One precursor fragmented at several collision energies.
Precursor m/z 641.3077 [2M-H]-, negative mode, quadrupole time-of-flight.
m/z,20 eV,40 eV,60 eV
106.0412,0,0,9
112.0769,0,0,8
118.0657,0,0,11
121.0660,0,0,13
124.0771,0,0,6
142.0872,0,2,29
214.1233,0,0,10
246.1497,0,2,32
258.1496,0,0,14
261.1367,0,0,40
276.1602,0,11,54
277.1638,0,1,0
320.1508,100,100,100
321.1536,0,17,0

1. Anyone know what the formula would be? C17H23NO5
2. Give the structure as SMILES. C(Cc1ccc(C(=O)O)cc1OC)NC(=O)C1CCOC(C)C1
